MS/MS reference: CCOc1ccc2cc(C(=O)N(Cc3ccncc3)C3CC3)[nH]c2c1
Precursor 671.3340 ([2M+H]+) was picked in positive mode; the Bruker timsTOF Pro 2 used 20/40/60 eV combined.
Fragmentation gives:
149.107 (28) (C9H13N2+)
188.071 (30) (C11H10NO2+)
188.082 (15)
336.169 (100) (C20H22N3O2+)
CCS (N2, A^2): 279.0
